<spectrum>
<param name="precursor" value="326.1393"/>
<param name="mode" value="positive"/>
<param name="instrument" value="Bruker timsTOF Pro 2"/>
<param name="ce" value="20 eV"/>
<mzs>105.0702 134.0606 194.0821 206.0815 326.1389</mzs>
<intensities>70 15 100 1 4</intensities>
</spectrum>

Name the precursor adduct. [M+H]+. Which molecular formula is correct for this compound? C19H19NO4. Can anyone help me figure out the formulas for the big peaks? 194.0821 C10H12NO3+; 134.0606 C8H8NO+; 105.0702 C8H9+. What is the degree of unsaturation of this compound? 11. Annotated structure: c1cc(C)ccc1CC(=O)N1CC(C(=O)OC)Oc2ccccc21.
